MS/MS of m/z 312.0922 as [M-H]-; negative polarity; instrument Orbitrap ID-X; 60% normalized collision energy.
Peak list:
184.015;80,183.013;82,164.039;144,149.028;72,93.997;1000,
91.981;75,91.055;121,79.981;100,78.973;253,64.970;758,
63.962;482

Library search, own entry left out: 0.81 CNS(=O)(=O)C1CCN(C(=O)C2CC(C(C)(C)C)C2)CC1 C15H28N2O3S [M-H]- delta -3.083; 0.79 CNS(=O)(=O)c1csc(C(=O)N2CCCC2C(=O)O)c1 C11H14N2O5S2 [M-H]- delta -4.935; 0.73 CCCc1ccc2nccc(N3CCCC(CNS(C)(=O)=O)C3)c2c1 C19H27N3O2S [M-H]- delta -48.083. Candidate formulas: C14H17ClFN3O2 (+0.5 ppm), C13H17FN3O3P (+1.0 ppm), C15H21ClNO2P (-1.2 ppm), C14H19NO5S (+3.5 ppm); 22 CHNOPSFCl formulas within 5 ppm. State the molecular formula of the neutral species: C14H19NO5S. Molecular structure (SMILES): O=S(=O)(CC1CCCO1)NCCc1ccc(C(=O)O)cc1.
